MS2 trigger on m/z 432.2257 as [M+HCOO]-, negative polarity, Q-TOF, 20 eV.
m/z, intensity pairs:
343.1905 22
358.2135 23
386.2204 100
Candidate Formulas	C20H29N5O3 (+1.2 ppm), C15H29F4N5O2 (+4.5 ppm), C20H32ClF2N3 (+5.7 ppm); 44 CHNOPSFCl formulas within 10 ppm
Formula	C20H29N5O3
Fragments	386.2204 C20H28N5O3-
Groups	amide; methoxy; tertiary amine; benzene ring; piperidine
Smiles	COc1ccc(-c2cn(CC(=O)NC3CCN(C(C)C)CC3)nn2)cc1OC
